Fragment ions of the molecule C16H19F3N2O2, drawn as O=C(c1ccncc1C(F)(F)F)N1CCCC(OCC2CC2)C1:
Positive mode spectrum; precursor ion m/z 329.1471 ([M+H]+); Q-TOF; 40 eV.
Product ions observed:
+++, > 30 %: 148.038 [C6H5F3N+] | ++, 5–30 %: 82.065 [C5H8N+],146.022 [C6H3F3N+],174.017 [C7H3F3NO+],329.147 [C16H20F3N2O2+] | +, ≤ 5 %: 84.081 [C5H10N+],112.076 [C6H10NO+],237.083 [C12H11F2N2O+]
Ion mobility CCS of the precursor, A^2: 172.4
